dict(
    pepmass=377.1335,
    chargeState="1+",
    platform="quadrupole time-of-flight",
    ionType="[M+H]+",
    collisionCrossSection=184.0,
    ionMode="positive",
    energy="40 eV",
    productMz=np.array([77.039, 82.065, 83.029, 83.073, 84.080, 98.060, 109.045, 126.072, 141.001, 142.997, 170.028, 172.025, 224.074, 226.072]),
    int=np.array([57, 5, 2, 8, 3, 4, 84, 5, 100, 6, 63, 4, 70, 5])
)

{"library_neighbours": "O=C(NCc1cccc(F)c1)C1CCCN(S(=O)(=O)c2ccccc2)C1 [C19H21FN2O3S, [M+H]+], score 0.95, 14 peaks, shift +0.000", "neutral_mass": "376.1257", "candidate_formulas": "C12H21FN8OS2 (-0.4 ppm), C19H21FN2O3S (+1.4 ppm), C11H17F5N6O3 (-5.3 ppm), C14H30ClO5PS (+5.9 ppm); 128 CHNOPSFCl formulas within 10 ppm", "formula": "C19H21FN2O3S", "fragments": "224.074 C11H14NO2S+; 141.001 C6H5O2S+; 109.045 C7H6F+", "diagnostic_ions": "109.045 = fluorobenzyl, 84.080 = tetrahydropyridinium (piperidine type), 77.039 = phenyl", "smiles": "O=C(NCc1ccccc1F)C1CCCN(S(=O)(=O)c2ccccc2)C1"}
